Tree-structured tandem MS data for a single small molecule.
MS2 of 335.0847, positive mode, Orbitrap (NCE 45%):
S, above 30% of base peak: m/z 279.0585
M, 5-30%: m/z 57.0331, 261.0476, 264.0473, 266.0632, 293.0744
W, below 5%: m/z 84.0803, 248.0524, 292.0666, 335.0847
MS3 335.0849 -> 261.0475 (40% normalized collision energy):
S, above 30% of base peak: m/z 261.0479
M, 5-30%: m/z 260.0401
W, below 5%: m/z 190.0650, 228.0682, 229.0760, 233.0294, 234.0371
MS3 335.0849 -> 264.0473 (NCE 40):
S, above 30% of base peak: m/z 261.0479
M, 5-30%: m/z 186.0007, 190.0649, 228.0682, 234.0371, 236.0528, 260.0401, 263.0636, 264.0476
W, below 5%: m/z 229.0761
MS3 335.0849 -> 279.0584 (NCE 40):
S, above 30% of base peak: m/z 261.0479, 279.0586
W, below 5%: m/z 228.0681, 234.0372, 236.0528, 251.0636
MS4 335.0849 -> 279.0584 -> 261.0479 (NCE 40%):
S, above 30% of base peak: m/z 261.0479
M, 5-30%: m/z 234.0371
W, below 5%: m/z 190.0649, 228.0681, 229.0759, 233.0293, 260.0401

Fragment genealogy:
C19H15N2O2S+ -(C3H6O2)-> C16H9N2S+
C19H15N2O2S+ -(C3H5NO)-> C16H10NOS+
C19H15N2O2S+ -(C3H4O)-> C16H11N2OS+ -(H2O)-> C16H9N2S+
{"adduct": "[M+H]+", "formula": "C19H14N2O2S", "smiles": "CC(=O)COc1nc(-c2ccccc2)cc(-c2cccs2)c1C#N", "name": "2-(2-oxopropoxy)-6-phenyl-4-(2-thienyl)nicotinonitrile"}
